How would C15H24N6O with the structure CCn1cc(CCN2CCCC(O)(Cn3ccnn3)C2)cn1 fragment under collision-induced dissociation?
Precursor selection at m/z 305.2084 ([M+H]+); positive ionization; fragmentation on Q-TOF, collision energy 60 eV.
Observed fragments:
S (> 30 %)	95.0607 [C5H7N2+], 123.0918 [C7H11N2+]
M (5–30 %)	68.0499 [C4H6N+], 69.0454 [C3H5N2+], 110.0967 [C7H12N+]
W (≤ 5 %)	81.0449 [C4H5N2+]
CCS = 168.2
